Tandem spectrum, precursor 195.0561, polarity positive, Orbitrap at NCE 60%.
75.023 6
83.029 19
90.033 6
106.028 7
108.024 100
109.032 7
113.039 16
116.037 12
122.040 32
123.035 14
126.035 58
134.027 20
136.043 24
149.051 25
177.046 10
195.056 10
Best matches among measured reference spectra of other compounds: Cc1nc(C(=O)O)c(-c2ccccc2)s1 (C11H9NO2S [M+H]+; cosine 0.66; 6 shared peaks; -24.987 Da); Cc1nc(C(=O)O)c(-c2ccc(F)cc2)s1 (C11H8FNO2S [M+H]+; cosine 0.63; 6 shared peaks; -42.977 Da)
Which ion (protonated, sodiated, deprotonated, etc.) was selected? [M+H]+
Formulas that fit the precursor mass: C9H7FN2O2 (-1.7 ppm), C4H8ClFN6 (+2.7 ppm), C12H6N2O (+4.2 ppm), C10H11O2P (-4.3 ppm)
Determine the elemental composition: C9H7FN2O2
Determine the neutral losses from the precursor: H2O (water) to 177.046; CH2O2 (formic acid (or H2O + CO)) to 149.051
Which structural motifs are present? carboxylic acid, benzene ring, pyrazole, aryl fluoride
Inferred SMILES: Cn1ncc2ccc(F)c(C(=O)O)c21
